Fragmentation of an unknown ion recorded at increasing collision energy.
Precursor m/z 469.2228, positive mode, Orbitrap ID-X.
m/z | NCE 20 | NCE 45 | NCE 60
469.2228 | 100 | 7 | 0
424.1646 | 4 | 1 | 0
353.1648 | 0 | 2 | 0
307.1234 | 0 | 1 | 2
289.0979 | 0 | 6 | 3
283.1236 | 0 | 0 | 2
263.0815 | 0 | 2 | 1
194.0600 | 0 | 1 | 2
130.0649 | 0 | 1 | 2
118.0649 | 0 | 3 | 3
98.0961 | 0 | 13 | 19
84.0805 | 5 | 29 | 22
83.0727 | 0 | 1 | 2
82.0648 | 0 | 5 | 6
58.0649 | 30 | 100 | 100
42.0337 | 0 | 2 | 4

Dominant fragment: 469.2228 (C28H29N4O3+) at low energy, 58.0649 (C3H8N+) at high energy.
ADDUCT: [M+H]+
FRAGMENTS: 58.0649 C3H8N+
FORMULA: C28H28N4O3
CLASS: Phenylpropanoids and polyketides / Macrolactams
SMILES: CN(C)CC1CCn2cc(c3ccccc32)C2=C(C(=O)NC2=O)c2cn(c3ccccc23)CCO1
NAME: Ruboxistaurin
